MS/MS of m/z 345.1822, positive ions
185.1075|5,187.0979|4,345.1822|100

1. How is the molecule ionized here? [M+H]+
2. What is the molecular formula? C20H20N6
3. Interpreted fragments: 187.0979 C10H11N4+, 185.1075 C12H13N2+
4. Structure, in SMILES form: Cc1cc(N2CC(n3c(C4CC4)nc4ccccc43)C2)n2nccc2n1
5. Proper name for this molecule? 2-cyclopropyl-1-(1-{5-methylpyrazolo[1,5-a]pyrimidin-7-yl}azetidin-3-yl)-1H-1,3-benzodiazole
6. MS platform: Orbitrap ID-X
7. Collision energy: NCE 20
